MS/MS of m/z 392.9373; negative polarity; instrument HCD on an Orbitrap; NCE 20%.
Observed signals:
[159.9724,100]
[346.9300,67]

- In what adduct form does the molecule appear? [M+HCOO]-
- Precursor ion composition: C14H9Cl4N2O3-
- Which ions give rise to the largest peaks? 159.9724 C6H4Cl2N-
- Determine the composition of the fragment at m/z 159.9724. C6H4Cl2N-
- Empirical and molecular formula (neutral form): C13H8Cl4N2O
- Annotated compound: 1,3-bis(3,5-dichlorophenyl)urea
- Which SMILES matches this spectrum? O=C(Nc1cc(Cl)cc(Cl)c1)Nc1cc(Cl)cc(Cl)c1
